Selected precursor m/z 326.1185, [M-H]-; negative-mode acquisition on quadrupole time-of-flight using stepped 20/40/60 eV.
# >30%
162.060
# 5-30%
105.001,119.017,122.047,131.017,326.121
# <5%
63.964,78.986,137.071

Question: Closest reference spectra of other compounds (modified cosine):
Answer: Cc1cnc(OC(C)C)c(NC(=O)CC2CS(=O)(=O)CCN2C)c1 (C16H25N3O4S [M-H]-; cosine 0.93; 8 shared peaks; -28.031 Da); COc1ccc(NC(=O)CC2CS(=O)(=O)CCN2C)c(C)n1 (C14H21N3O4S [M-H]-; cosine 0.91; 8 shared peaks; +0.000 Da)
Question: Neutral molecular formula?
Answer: C14H21N3O4S
Question: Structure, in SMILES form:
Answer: COc1ncc(C)cc1NC(=O)CC1CS(=O)(=O)CCN1C
